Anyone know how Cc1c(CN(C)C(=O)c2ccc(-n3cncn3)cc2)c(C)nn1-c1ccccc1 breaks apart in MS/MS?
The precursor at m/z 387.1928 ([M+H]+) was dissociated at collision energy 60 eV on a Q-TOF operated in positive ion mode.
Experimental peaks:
S over 30%: m/z 118.0295 118.0659 143.0739 144.0814 145.0405 172.0511 185.1080
M 5 to 30%: m/z 169.0779
CCS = 203.6
